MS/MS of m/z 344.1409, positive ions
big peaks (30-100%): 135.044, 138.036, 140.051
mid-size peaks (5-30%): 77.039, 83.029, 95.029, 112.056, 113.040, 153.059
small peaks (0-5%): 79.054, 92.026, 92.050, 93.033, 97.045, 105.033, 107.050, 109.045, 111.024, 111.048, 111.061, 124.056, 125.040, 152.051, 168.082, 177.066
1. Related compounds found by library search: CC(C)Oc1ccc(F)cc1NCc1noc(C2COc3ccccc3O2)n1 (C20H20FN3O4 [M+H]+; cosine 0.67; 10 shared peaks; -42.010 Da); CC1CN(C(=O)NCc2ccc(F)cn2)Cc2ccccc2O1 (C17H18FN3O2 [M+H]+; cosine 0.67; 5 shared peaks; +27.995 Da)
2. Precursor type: [M+H]+
3. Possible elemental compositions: C18H18FN3O3 (+1.2 ppm), C13H22ClN7S (-2.8 ppm), C13H18F5N3O2 (+5.0 ppm), C26H17N (-7.2 ppm); 57 CHNOPSFCl formulas within 10 ppm
4. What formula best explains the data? C18H18FN3O3
5. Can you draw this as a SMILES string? CCOc1cc(F)ccc1NCc1nnc(-c2ccccc2OC)o1
6. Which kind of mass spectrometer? Bruker timsTOF Pro 2
7. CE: 60 eV
8. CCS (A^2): 179.2
